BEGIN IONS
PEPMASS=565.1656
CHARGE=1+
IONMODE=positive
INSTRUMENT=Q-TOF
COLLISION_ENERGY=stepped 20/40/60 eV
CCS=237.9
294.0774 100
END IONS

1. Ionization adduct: [2M+Na]+
2. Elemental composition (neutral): C12H17NO4S
3. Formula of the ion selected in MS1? C24H34N2NaO8S2+
4. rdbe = 5
